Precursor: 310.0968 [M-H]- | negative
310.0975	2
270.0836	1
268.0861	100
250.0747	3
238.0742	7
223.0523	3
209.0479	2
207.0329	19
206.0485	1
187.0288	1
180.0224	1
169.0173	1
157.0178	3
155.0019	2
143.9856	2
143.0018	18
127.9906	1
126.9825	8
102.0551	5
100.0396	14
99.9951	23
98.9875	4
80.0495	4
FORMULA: C14H18ClN3O3
SMILES: CC(=O)N1CCOC2CCN(C(=O)c3cc(Cl)c[nH]3)CC21
INSTRUMENT: Bruker timsTOF Pro 2
COLLISION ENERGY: 40 eV
CCS: 170.0
